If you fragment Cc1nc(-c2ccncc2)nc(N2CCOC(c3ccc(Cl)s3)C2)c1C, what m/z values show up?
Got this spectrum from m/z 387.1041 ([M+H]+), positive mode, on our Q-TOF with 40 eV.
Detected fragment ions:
<5%: 105.045 145.076 184.087 185.094 212.107 225.113 243.125
5-30%: 186.103 199.104 200.108 211.098 213.114
>30%: 227.130 387.105
CCS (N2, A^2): 196.1
